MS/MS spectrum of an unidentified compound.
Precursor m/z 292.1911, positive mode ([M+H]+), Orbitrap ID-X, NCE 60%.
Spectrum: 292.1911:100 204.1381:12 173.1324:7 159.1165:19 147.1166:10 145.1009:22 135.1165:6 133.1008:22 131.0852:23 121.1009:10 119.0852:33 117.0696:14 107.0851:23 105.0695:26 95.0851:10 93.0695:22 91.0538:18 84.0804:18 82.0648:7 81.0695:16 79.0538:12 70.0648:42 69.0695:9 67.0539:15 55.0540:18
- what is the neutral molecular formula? C17H25NO3
- Elucidated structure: CCC1C2CCCCN3C(=O)CC(C4C(C)C(=O)OC14)C23
- Name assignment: 2-Oxostenine
- Most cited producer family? Stemonaceae
